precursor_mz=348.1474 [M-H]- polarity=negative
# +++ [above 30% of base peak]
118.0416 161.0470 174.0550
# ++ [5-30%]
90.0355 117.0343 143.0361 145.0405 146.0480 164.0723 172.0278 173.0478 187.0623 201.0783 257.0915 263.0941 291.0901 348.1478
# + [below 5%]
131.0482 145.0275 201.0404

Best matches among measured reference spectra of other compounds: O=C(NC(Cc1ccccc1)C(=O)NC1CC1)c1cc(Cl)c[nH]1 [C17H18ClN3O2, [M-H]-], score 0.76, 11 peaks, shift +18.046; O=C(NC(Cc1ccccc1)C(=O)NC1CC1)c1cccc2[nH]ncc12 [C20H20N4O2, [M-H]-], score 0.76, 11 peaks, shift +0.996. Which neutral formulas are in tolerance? C19H19N5O2 (+2.3 ppm), C11H20F5N5O2 (+2.8 ppm), C14H20ClN9 (+4.7 ppm), C10H22F3N5O5 (-7.5 ppm); 54 CHNOPSFCl formulas within 10 ppm. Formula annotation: C19H19N5O2. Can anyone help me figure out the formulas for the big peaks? 201.0783 C10H9N4O-, 174.0550 C10H8NO2-, 161.0470 C7H5N4O-, 118.0416 C6H4N3-, 90.0355 C6H4N-. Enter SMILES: O=C(NC(Cc1ccccc1)C(=O)NC1CC1)c1cccc2nn[nH]c12. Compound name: 2-[(1H-1,2,3-benzotriazol-7-yl)formamido]-N-cyclopropyl-3-phenylpropanamide. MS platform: Bruker timsTOF Pro 2. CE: 40 eV. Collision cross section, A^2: 182.8.
